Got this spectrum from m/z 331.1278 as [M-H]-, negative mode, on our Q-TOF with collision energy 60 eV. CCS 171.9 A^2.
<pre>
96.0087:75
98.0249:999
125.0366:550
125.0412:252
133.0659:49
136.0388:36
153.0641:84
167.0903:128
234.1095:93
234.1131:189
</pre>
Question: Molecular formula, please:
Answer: C15H19F3N2O3
Question: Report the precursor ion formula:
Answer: C15H18F3N2O3-
Question: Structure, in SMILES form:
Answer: O=C1CC(N(C(=O)C2CCCC(C(F)(F)F)C2)C2CC2)C(=O)N1
